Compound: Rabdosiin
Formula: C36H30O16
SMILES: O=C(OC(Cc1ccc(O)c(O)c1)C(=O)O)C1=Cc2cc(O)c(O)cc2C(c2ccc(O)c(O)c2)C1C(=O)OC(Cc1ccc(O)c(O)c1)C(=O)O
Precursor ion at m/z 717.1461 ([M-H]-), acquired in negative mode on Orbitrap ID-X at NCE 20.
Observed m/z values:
strong (>30%): 339.051 [C18H11O7-] 475.104 [C26H19O9-] 519.094 [C27H19O11-]
medium (5-30%): 321.040 [C18H9O6-] 365.067 [C20H13O7-] 537.105 [C27H21O12-]
weak (<5%): 197.045 [C9H9O5-] 353.068 [C19H13O7-]
